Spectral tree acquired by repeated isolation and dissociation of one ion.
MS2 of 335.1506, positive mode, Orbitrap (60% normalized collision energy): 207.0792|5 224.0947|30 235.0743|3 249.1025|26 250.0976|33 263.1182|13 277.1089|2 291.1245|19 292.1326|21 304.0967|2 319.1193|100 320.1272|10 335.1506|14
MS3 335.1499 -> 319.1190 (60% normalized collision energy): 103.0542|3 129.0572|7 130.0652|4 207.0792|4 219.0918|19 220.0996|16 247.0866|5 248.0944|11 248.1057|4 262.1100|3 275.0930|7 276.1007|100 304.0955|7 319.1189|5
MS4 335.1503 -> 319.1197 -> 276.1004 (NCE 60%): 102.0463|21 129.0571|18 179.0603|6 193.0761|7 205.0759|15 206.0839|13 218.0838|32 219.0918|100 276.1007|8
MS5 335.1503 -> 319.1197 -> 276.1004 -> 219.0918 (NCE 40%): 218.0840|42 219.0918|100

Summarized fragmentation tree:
C19H19N4O2+ -(CH4)-> C18H15N4O2+ -(C2H3O)-> C16H12N4O+
{"adduct": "[M+H]+", "formula": "C19H18N4O2", "smiles": "COc1ccc(-c2nc3ccc(C4=NNC(=O)CC4C)cc3[nH]2)cc1", "name": "pimobendan"}
